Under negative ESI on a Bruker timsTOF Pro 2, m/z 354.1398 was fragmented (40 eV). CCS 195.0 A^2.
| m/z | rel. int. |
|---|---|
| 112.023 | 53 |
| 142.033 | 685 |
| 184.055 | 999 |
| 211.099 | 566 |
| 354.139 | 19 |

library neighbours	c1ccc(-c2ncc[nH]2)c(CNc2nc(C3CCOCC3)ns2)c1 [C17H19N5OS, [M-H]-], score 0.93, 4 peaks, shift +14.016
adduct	[M-H]-
formula	C18H21N5OS
fragments	184.055 C7H10N3OS-
groups	benzene ring, pyrazole
name	N-{[2-methyl-4-(1H-pyrazol-1-yl)phenyl]methyl}-3-(oxan-4-yl)-1,2,4-thiadiazol-5-amine
smiles	Cc1cc(-n2cccn2)ccc1CNc1nc(C2CCOCC2)ns1
